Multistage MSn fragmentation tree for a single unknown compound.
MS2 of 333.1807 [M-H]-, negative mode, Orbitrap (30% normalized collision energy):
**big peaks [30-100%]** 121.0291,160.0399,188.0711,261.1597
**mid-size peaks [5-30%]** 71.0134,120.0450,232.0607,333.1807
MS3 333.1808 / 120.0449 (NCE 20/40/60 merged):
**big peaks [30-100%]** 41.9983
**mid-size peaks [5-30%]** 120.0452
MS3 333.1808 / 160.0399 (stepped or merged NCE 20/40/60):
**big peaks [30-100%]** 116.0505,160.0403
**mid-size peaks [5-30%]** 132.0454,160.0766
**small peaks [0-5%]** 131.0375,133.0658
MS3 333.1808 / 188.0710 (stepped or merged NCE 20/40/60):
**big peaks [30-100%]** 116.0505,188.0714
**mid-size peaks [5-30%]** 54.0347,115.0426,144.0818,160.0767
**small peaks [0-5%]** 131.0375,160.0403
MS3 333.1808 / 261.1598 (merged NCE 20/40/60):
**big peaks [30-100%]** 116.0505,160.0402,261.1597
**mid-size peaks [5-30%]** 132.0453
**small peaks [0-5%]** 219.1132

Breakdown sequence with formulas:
C18H25N2O4-, minus C11H19NO3 gives C7H6NO-
C18H25N2O4-, minus C9H19NO2 gives C9H6NO2-
C18H25N2O4-, minus C7H15NO2 gives C11H10NO2-
C18H25N2O4-, minus C3H4O2 gives C15H21N2O2-
{"formula": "C18H26N2O4", "class": "Amino acids, peptides, and analogues", "smiles": "C(=O)(O)CCC(NC(=O)c1ccccc1)C(=O)N(CCC)CCC", "name": "proglumide"}
